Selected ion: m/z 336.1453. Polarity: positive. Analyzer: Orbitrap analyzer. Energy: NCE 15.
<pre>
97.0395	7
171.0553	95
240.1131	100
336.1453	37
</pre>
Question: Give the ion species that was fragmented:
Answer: [M+H]+
Question: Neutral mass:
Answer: 335.1382
Question: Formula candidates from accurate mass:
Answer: C18H17N5O2 (-0.6 ppm), C10H19ClFN9O (-1.5 ppm), C11H22F4N3O2P (-1.6 ppm); 24 CHNOPSFCl formulas within 5 ppm
Question: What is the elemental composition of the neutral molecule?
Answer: C18H17N5O2
Question: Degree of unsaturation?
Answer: 13
Question: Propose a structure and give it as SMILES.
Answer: O=C(c1cccc(-n2cccn2)c1)N1CCC(Oc2ncccn2)C1
